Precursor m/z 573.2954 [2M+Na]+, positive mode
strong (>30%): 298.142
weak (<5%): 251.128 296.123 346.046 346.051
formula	C16H21NO3
fragments	298.142 C16H21NNaO3+
instrument	Bruker timsTOF Pro 2
collision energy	20 eV
ccs	231.9
